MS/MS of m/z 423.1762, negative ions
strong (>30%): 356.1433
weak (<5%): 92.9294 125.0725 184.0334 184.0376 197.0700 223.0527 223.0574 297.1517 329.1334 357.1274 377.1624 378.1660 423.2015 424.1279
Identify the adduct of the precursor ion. [M+Cl]-
So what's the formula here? C21H26F2N4O
Identify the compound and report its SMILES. CC(C)Cn1ncc(C(=O)NC2CCN(c3ccc(F)cc3F)C2)c1C1CC1
MS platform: Bruker timsTOF Pro 2
CE: stepped 20/40/60 eV
CCS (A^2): 276.4
